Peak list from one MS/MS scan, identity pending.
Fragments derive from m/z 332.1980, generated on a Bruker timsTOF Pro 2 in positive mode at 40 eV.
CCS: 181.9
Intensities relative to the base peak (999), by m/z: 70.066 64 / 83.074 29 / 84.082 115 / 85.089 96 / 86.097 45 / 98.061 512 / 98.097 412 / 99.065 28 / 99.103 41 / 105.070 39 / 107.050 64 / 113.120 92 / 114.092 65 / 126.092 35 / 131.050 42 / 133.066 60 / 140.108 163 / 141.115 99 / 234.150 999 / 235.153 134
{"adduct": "[M+H]+", "formula": "C18H25N3O3", "smiles": "CCc1nnc(CN2CC(COc3ccccc3)OC(C)(C)C2)o1"}
